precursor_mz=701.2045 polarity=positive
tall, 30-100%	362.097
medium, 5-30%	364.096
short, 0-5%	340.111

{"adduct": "[2M+Na]+", "formula": "C15H21N3O2S2", "instrument": "Bruker timsTOF Pro 2", "collision_energy": "20/40/60 eV combined", "ccs": "256.6"}
